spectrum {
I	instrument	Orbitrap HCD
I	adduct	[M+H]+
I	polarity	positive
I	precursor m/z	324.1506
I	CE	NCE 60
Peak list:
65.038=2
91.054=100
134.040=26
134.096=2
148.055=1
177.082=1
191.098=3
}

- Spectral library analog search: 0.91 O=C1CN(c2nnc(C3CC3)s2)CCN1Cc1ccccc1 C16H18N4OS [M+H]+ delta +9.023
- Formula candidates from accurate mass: C19H18FN3O (-0.2 ppm), C13H26ClN3O2S (-0.3 ppm), C11H22FN5O3S (+1.8 ppm), C13H23ClF5N (-1.8 ppm), C14H27ClNO3P (+5.0 ppm); 18 CHNOPSFCl formulas within 5 ppm
- What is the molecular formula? C19H18FN3O
- Sum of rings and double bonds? 12
- Deduced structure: N#Cc1ccc(CN2CCN(Cc3ccccc3)C(=O)C2)c(F)c1
